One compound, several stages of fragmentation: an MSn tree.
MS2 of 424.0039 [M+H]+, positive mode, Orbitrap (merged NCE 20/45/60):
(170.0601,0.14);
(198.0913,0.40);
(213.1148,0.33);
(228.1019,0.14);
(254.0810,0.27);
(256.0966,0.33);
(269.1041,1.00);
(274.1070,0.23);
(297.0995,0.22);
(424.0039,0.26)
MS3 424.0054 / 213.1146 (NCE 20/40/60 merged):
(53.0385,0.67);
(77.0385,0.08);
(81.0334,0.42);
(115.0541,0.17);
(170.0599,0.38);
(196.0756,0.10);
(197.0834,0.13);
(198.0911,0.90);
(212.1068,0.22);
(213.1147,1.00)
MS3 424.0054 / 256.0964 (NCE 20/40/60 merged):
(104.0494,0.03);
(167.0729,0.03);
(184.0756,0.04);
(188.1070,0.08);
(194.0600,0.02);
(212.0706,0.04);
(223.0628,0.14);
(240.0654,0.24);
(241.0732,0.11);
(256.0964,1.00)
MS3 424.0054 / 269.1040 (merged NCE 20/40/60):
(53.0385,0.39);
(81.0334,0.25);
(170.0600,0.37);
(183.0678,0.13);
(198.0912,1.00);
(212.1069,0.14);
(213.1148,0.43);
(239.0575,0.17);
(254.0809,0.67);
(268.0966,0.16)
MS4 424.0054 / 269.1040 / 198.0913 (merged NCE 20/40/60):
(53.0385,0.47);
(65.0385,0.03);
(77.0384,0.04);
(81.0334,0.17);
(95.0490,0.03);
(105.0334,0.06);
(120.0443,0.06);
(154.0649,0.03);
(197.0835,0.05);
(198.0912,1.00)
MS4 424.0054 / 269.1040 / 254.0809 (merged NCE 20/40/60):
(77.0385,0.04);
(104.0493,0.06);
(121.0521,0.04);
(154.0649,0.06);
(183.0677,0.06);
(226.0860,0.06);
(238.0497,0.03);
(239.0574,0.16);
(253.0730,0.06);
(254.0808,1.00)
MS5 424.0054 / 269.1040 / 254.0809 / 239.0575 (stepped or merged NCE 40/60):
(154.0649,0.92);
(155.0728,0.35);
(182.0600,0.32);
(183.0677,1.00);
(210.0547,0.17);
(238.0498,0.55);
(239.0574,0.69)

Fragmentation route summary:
C17H15INO4+, minus C2HIO gives C15H14NO3+
C17H15INO4+, minus CIO gives C16H15NO3+, minus CH3 gives C15H12NO3+, minus CH3 gives C14H9NO3+
1. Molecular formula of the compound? C17H14INO4
2. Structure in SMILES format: CC(C)c1cc2oc(=O)c(I)c(O)c2c(=O)n1-c1ccccc1
